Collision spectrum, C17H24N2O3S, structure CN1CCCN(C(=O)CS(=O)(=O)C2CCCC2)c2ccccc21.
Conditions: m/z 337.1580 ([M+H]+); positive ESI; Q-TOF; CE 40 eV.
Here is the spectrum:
130.0656:47 133.0774:71 135.0922:177 148.1001:267 161.1080:93 162.1159:174 163.1236:999 204.1262:47
